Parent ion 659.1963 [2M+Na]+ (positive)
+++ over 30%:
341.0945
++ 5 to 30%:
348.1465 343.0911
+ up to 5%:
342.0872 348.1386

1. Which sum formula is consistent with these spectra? C16H18N2O3S
2. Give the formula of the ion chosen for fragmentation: C32H36N4NaO6S2+
3. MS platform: Bruker timsTOF Pro 2
4. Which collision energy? 20 eV
5. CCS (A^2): 250.1
